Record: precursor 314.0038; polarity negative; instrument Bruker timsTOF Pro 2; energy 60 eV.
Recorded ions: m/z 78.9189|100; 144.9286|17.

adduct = [M-H]-
formula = C12H14BrNO4
fragments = 144.9286 C4H2BrO-, 78.9189 Br-
smiles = CC1CCC(C(=O)O)CN1C(=O)c1occc1Br
